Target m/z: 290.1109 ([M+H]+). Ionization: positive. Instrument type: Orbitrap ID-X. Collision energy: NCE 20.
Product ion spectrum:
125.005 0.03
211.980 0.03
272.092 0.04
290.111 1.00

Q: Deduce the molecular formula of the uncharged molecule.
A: C12H14F3N3O2
Q: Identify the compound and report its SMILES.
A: Cc1nc(N2CCCC(C(=O)O)C2)cc(C(F)(F)F)n1
